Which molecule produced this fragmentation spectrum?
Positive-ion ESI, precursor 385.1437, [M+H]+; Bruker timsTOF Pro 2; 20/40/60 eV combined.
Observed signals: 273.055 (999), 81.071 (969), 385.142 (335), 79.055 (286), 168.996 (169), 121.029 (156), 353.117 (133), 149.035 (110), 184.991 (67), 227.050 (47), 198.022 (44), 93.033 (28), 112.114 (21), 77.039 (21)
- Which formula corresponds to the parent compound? C17H24N2O6S
- Structure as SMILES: COC1CCC(N(C)C(=O)CNS(=O)(=O)c2ccc(C(=O)O)cc2)CC1
